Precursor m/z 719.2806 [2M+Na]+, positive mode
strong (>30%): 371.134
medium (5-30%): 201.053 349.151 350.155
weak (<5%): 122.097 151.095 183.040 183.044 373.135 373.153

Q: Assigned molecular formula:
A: C19H19F3N2O
Q: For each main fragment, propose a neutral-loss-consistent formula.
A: 371.134 C19H19F3N2NaO+
Q: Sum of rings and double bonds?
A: 10
Q: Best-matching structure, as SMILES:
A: N#CC1(CC(=O)NCC#Cc2ccc(C(F)(F)F)cc2)CCCCC1
Q: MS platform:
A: Bruker timsTOF Pro 2
Q: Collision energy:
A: 60 eV
Q: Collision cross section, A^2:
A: 270.4
